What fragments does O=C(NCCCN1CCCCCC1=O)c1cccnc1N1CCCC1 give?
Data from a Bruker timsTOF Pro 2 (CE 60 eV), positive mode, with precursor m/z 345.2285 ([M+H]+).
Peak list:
157.077 100 C10H9N2+
156.069 41 C10H8N2+
130.066 33 C9H8N+
175.087 28 C10H11N2O+
147.056 11 C8H7N2O+
128.050 9 C9H6N+
78.034 7 C5H4N+
CCS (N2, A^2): 187.3
